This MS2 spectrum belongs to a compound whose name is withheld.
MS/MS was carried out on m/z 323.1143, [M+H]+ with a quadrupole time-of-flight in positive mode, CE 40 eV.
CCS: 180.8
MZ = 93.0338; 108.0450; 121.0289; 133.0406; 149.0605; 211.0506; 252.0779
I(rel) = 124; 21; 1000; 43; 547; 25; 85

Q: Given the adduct [M+H]+, what is the neutral mass? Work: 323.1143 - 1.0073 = 322.1070 Da.
Q: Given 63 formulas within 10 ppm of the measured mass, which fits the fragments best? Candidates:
C10H14N10OS -0.8 ppm, 100%
C17H14N4O3 +1.3 ppm, 100%
C11H20Cl2N6O -1.7 ppm, 100%
C12H15ClN8O +4.0 ppm, 100%
Tie-break: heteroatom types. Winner C17H14N4O3 (+1.3 ppm, RDBE 13); runner-up C10H14N10OS needs more element kinds.
Assign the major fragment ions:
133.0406 C7H5N2O+, loss of C10H10N2O2
93.0338 C6H5O+, loss of C11H10N4O2
Cleavage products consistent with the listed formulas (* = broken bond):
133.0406 *c1cnc2onc(C)c2c1
93.0338 *Oc1ccc(*)cc1
Taken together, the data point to CCOc1ccc(-c2nnc(-c3cnc4onc(C)c4c3)o2)cc1 (C17H14N4O3).
